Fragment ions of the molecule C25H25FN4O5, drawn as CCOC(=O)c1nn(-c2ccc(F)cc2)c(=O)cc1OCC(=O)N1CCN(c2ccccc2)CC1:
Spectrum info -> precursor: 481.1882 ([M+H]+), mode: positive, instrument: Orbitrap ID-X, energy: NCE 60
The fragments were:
peak 159.0922 / 1000 C10H11N2+ | peak 160.1000 / 478 C10H12N2+ | peak 132.0811 / 266 C9H10N+ | peak 123.0356 / 170 | peak 173.1081 / 156 | peak 56.0495 / 113 C3H6N+ | peak 131.0733 / 109 | peak 118.0654 / 84 C8H8N+ | peak 161.1079 / 80 | peak 106.0654 / 76 C7H8N+ | peak 160.0761 / 66 C10H10NO+ | peak 147.0921 / 61 C9H11N2+ | peak 247.0525 / 59 C12H8FN2O3+ | peak 113.0400 / 54 | peak 104.0497 / 47 C7H6N+ | peak 70.0652 / 44 C4H8N+ | peak 144.0685 / 28 C9H8N2+ | peak 146.0970 / 27 | peak 144.0813 / 24 C10H10N+ | peak 91.0545 / 24 C7H7+.
